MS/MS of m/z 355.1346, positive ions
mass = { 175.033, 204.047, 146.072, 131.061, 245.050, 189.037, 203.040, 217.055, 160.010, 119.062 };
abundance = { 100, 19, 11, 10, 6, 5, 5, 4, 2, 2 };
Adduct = [M+H]+
Neutral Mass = 354.1263
Formula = C17H18N6OS
Fragments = 217.055 C10H9N4S+; 203.040 C9H7N4S+; 131.061 C8H7N2+
Smiles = Cn1c2ccccc2n2c(SCc3nc(C4CCCC4)no3)nnc12
Instrument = Bruker timsTOF Pro 2
Collision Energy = 40 eV
Ccs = 184.6
